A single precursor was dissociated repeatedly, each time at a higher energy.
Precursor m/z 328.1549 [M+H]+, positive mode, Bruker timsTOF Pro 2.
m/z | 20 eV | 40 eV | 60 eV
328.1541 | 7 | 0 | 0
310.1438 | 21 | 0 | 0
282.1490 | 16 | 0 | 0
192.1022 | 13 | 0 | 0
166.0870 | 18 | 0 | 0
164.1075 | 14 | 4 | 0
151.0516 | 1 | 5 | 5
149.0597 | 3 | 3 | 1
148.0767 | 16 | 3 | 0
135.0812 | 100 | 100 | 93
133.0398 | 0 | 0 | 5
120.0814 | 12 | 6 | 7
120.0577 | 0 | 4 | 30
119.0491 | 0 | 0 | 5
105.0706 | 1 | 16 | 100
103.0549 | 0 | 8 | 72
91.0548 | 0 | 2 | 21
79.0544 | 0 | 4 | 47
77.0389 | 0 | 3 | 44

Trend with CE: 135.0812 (C9H11O+) dominant early, 105.0706 (C8H9+) dominant late.
- Which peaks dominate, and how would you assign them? 310.1438 C19H20NO3+, 282.1490 C18H20NO2+, 192.1022 C11H14NO2+, 166.0870 C9H12NO2+, 164.1075 C10H14NO+, 148.0767 C9H10NO+, 135.0812 C9H11O+, 120.0814 C8H10N+
- What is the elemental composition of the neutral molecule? C19H21NO4
- Enter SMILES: c1cc(OC)ccc1C(C)C(=O)NCC(C(=O)O)c1ccccc1
- Which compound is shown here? 3-[2-(4-methoxyphenyl)propanamido]-2-phenylpropanoic acid
